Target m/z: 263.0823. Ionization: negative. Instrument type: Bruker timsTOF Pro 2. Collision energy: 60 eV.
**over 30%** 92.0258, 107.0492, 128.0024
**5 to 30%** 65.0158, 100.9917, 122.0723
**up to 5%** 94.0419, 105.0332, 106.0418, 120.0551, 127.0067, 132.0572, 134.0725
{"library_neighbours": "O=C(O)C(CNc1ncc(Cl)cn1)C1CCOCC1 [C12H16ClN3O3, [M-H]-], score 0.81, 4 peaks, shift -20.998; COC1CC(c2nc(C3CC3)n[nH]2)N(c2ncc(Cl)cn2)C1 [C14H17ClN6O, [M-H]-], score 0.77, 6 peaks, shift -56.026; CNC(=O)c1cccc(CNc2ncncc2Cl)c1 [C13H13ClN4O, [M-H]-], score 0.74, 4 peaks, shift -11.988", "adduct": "[M-H]-", "candidate_formulas": "C11H13ClN6 (+2.1 ppm), C9H12N8S (-3.7 ppm), C10H18Cl2N4 (-4.8 ppm), C13H13FN2O3 (-5.5 ppm); 26 CHNOPSFCl formulas within 10 ppm", "formula": "C11H13ClN6", "precursor_ion": "C11H12ClN6-", "fragments": "128.0024 C4H3ClN3-, 122.0723 C6H8N3-, 120.0551 C6H6N3-, 107.0492 C5H5N3-, 106.0418 C5H4N3-, 92.0258 C4H2N3-", "smiles": "Clc1cnc(N2CCC(c3nnc[nH]3)CC2)nc1"}
